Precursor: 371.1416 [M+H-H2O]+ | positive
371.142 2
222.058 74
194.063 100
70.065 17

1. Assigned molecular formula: C20H24N2O4S
2. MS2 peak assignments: 222.058 C11H12NO2S+; 194.063 C10H12NOS+; 70.065 C4H8N+
3. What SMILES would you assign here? COc1ccc(C(O)CNC(=O)C2CCCN2C(=O)Cc2cccs2)cc1
4. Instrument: Orbitrap ID-X
5. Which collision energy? NCE 15
